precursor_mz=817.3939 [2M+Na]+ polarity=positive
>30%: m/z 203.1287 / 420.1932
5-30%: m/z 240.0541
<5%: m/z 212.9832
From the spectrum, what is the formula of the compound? C20H24FN7O
Note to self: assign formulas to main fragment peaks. 240.0541 C11H8FN3NaO+
Name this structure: 3-{1-[(4-fluorophenyl)methyl]-1H-pyrazol-5-yl}-1-[1-(1-methyl-1H-pyrazol-4-yl)piperidin-3-yl]urea
What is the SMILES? Cn1cc(N2CCCC(NC(=O)Nc3ccnn3Cc3ccc(F)cc3)C2)cn1
Instrument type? Bruker timsTOF Pro 2
CE: 40 eV
CCS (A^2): 267.9
